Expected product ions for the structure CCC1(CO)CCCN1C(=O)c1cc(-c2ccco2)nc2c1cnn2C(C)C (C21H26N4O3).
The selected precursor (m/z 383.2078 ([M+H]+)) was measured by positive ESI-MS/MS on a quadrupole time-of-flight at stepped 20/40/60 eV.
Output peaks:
major [over 30%]: 341.1618, 383.2091 | moderate [5 to 30%]: 95.0860, 158.0699, 184.0518, 185.0593, 186.0670, 212.0507, 226.0983, 254.0932, 365.1981 | minor [up to 5%]: 156.0577, 157.0624, 199.0756, 229.0730, 271.1200
